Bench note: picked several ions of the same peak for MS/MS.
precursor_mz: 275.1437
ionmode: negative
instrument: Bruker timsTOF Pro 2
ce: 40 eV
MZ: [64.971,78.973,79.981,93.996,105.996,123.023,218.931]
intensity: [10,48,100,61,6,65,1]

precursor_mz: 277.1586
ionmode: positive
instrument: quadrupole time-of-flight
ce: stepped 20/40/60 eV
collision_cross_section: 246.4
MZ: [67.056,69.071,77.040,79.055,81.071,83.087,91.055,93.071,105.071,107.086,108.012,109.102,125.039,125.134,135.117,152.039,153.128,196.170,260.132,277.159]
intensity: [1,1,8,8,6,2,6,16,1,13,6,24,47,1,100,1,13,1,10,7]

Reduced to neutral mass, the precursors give 276.1510 from 275.1437 as [M-H]-, 276.1513 from 277.1586 as [M+H]+.
FORMULA: C12H24N2O3S
FRAGMENTS: from the [M-H]- precursor, 123.023 C2H7N2O2S-, 93.996 CH4NO2S-, 79.981 H2NO2S-, 78.973 HNO2S-, 64.971 HO2S-
SMILES: C(=O)(CC(C)C1CCCCC1)NCCS(N)(=O)=O
